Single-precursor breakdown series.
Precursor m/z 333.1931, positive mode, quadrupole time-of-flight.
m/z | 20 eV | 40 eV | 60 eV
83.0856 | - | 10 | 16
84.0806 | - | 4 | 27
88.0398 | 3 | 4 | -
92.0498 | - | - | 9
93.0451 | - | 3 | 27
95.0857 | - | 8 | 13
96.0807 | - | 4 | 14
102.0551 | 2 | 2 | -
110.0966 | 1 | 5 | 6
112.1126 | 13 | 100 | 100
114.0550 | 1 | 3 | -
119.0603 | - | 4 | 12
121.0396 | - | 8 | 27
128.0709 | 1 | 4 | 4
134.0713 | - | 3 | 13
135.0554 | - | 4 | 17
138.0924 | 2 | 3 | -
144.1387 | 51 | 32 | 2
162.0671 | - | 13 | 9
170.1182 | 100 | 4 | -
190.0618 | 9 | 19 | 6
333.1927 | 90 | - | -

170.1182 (C9H16NO2+) rules the low-energy spectrum, and 112.1126 (C7H14N+) rules the high-energy one.
- What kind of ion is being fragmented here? [M+H]+
- Assigned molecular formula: C17H24N4O3
- SMILES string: COCC1(C)CCN(C(=O)Nc2cn(C)nc2-c2ccco2)CC1
